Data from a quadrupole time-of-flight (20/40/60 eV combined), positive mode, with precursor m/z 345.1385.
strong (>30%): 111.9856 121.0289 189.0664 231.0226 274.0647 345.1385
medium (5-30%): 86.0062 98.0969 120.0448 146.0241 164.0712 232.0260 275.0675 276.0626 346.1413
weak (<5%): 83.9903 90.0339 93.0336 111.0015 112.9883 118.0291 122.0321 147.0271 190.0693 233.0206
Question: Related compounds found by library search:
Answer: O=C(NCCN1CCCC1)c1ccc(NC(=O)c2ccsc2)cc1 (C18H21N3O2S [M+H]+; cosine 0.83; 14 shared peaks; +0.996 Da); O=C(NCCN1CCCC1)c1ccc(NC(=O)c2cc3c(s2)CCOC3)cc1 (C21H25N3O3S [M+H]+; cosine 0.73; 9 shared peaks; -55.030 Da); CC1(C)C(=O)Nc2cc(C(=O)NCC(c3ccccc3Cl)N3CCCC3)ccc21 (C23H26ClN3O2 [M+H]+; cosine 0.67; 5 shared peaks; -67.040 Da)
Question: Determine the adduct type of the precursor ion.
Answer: [M+H]+
Question: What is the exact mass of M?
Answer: 344.1307
Question: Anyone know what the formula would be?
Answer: C17H20N4O2S
Question: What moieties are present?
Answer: amide, tertiary amine, benzene ring, pyrrolidine, thiazole
Question: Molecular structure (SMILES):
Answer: c1(C(=O)Nc2ccc(C(=O)NCCN3CCCC3)cc2)cscn1
